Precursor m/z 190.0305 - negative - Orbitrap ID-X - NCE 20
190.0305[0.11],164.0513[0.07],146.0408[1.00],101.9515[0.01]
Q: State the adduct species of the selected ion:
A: [M-H]-
Q: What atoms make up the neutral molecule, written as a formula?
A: C10H6FNO2
Q: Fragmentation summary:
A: 146.0408 C9H5FN-
Q: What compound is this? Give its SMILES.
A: O=C(O)c1cnc2c(F)cccc2c1
